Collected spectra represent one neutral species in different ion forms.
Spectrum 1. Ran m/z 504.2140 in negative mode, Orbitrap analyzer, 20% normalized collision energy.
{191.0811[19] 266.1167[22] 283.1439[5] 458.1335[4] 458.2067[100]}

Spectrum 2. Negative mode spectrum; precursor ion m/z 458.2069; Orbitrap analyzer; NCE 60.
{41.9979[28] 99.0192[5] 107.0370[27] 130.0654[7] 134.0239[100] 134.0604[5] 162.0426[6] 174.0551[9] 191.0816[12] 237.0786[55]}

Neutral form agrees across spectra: 459.2158 from 504.2140 as [M+HCOO]-; 459.2142 from 458.2069 as [M-H]-.
- Assigned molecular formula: C27H29N3O4
- Assigned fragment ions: from the [M+HCOO]- precursor, 458.2067 C27H28N3O4-, 283.1439 C17H19N2O2-
- SMILES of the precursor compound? c1cc(NC(=O)C(Cc2ccccc2)NC(=O)CNC(=O)c2ccc(C)cc2)ccc1OCC
